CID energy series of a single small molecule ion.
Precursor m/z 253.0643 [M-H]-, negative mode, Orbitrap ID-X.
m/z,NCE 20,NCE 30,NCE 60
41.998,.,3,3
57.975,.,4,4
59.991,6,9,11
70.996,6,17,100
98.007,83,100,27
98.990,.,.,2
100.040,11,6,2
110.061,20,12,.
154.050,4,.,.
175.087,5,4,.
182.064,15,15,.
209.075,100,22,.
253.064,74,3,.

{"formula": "C11H14N2O3S", "smiles": "N1(C(=O)c2scnc2C)CCCCC1C(=O)O"}
